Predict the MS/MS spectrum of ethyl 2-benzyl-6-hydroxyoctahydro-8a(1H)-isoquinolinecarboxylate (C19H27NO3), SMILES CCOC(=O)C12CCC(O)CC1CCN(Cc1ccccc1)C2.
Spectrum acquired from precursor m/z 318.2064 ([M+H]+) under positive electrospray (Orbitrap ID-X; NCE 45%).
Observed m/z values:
m/z 91.0538 I 100 "C7H7+"
m/z 120.0801 I 2 "C8H10N+"
m/z 134.0960 I 2 "C9H12N+"
m/z 153.0908 I 3 "C9H13O2+"
m/z 226.1587 I 26 "C16H20N+"
m/z 244.1691 I 46 "C16H22NO+"
m/z 272.1642 I 5 "C17H22NO2+"
m/z 318.2063 I 6 "C19H28NO3+"
